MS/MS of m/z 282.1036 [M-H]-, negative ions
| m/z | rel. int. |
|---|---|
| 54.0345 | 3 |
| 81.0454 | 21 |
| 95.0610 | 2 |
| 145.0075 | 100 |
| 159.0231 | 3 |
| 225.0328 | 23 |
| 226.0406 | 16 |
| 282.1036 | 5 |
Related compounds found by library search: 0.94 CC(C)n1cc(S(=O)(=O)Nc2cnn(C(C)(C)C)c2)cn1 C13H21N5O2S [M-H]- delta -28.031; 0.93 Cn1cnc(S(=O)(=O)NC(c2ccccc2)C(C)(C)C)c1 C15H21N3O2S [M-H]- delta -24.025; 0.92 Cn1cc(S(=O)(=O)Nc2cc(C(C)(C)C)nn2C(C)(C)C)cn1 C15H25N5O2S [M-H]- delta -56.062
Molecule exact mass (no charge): 283.1103
Formulas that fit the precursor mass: C19H13N3 (-0.3 ppm), C8H18FN5O3S (-2.0 ppm), C11H17N5O2S (+2.1 ppm), C10H19ClFN3O3 (+3.5 ppm), C9H22N3O3PS (-3.8 ppm); 12 CHNOPSFCl formulas within 5 ppm
Chemical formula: C11H17N5O2S
Peak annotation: 226.0406 C7H8N5O2S-, 225.0328 C7H7N5O2S-, 145.0075 C4H5N2O2S-, 81.0454 C4H5N2-
What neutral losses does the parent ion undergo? C4H8 (butene) to 226.0406
Which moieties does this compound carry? sulfonamide, pyrazole
Resolved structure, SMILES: Cn1nccc1S(=O)(=O)Nc1cnn(C(C)(C)C)c1
What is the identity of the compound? N-(1-tert-butyl-1H-pyrazol-4-yl)-1-methyl-1H-pyrazole-5-sulfonamide
Instrument: Orbitrap ID-X
CE: 45% (normalized)
